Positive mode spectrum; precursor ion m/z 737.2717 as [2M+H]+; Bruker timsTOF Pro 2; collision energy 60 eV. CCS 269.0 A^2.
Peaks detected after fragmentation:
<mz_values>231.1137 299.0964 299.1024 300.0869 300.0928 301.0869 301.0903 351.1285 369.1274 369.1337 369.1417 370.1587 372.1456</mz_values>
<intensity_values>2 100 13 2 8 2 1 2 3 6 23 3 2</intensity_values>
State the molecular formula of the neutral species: C19H20N4O2S
Deduced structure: CCCC(=O)Nc1nc2ccc(NC(=O)Cc3cnccc3C)cc2s1
Proposed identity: N-{6-[2-(4-methylpyridin-3-yl)acetamido]-1,3-benzothiazol-2-yl}butanamide
